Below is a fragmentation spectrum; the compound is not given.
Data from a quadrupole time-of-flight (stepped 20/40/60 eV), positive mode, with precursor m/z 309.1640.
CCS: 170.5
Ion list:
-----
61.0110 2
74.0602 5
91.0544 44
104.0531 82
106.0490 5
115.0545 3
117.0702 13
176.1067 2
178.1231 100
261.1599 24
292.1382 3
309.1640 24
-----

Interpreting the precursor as [M+H]+ gives M = 309.1640 - 1.0073, i.e. 308.1567 Da.
Of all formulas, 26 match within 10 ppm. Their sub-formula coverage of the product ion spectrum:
C16H24N2O2S +2.8 ppm, 97%
C9H21FN8OS +7.8 ppm, 82%
C13H20N6O3 -9.6 ppm, 60%
The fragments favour C16H24N2O2S (+2.8 ppm; RDBE 6).
With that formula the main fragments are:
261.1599 C15H21N2O2+, loss of methanethiol (CH4S)
178.1231 C11H16NO+, loss of C5H9NOS
117.0702 C9H9+, loss of C7H16N2O2S
115.0545 C9H7+, loss of C7H18N2O2S
104.0531 C4H10NS+, loss of C12H15NO2
91.0544 C7H7+, loss of C9H18N2O2S; benzyl/tropylium
74.0602 C3H8NO+, loss of C13H17NOS
Match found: C16H24N2O2S / CSCCC(N)C(=O)N1CCOC(Cc2ccccc2)C1
